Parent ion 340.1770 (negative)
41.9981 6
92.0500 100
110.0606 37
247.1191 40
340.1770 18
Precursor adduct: [M-H]-. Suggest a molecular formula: C18H23N5O2. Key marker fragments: 41.9981 = cyanate. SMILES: CN(C(=O)C1CCCN(C(=O)Nc2ccccc2)C1)c1cnn(C)c1. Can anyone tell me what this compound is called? N3-methyl-N3-(1-methyl-1H-pyrazol-4-yl)-N1-phenylpiperidine-1,3-dicarboxamide. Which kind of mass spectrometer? Orbitrap ID-X. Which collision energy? NCE 20%.
